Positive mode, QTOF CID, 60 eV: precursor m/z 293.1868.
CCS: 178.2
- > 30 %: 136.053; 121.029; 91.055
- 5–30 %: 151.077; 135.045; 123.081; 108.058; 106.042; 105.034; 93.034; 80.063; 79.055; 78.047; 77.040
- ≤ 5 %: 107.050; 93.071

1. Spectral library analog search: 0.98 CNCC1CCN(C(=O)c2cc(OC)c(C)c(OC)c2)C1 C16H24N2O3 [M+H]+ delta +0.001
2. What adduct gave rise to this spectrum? [M+H]+
3. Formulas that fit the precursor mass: C16H24N2O3 (+2.8 ppm), C10H25N6O2P (+6.4 ppm), C9H21FN8O2 (+8.1 ppm), C16H27ClF2 (+8.9 ppm); 14 CHNOPSFCl formulas within 10 ppm
4. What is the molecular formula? C16H24N2O3
5. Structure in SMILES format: COc1cc(C(=O)N(C)C2CCNCC2)cc(OC)c1C
